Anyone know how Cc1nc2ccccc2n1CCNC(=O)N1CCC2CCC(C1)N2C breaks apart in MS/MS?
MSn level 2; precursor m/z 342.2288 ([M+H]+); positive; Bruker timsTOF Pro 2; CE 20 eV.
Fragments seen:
- strong: 141.1392 202.0982 210.1602 342.2291
